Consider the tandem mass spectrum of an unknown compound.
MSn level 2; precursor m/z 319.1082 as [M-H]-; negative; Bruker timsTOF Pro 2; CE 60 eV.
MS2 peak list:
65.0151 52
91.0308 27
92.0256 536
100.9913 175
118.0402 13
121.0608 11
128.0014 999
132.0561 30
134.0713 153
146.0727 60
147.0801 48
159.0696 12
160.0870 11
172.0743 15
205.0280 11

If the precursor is [M-H]-, then M = 319.1082 + 1.0073 = 320.1155 Da.
Taking C14H17ClN6O from the 59 candidates at 10 ppm (+0.7 ppm error, RDBE 9).
So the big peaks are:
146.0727 C8H8N3-, loss of C6H8ClN3O
134.0713 C7H8N3-, loss of C7H8ClN3O
128.0014 C4H3ClN3-, loss of C10H13N3O
92.0256 C4H2N3-, loss of C10H14ClN3O
65.0151 C3HN2-, loss of C11H15ClN4O
Substructures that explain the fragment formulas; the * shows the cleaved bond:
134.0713 *CC(*)c1nc(C2CC2)n[nH]1
128.0014 *N(*)c1ncc(Cl)cn1
It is 5-chloro-2-[(2S,4R)-2-(3-cyclopropyl-1H-1,2,4-triazol-5-yl)-4-methoxypyrrolidin-1-yl]pyrimidine, C14H17ClN6O; SMILES string COC1CC(c2nc(C3CC3)n[nH]2)N(c2ncc(Cl)cn2)C1.
